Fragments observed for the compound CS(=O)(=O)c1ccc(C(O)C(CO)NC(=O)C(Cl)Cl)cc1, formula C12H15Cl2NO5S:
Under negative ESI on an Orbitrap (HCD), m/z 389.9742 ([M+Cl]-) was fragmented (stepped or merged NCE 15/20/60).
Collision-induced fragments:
**weak, 0-5%** 41.9983 / 63.9622 / 168.9965 / 227.0376 / 240.0327 / 270.0430
**medium, 5-30%** 78.9857 / 119.0501 / 185.0277 / 290.0248
**strong, 30-100%** 353.9957
